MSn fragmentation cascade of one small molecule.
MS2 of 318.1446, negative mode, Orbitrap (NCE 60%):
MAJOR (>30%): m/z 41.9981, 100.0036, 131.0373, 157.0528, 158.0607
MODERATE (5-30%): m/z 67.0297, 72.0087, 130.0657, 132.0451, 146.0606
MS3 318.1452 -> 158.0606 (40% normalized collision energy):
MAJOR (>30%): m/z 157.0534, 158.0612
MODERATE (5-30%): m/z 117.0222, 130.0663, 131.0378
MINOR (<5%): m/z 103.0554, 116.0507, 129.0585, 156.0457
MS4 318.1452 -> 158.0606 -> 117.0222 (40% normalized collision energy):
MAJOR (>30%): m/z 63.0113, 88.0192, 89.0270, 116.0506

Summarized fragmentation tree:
C16H20N3O4- -(C6H12N2O3)-> C10H8NO- -(C3H5)-> C7H3NO-
Q: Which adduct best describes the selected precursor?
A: [M-H]-
Q: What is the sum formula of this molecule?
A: C16H21N3O4
Q: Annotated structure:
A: c1(O)ccc2[nH]cc(CC(NC(=O)N(C)C(C)C)C(=O)O)c2c1
